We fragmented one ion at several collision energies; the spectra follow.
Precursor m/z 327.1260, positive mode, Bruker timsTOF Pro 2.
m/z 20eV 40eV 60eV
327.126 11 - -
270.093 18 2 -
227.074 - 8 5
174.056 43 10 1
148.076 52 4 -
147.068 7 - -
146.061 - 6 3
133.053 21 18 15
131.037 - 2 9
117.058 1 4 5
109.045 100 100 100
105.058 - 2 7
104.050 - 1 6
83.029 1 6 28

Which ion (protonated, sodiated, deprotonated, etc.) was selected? [M+H]+. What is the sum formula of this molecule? C17H15FN4O2. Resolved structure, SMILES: COc1ccc(-n2cc(C(=O)NCc3ccccc3F)nn2)cc1.
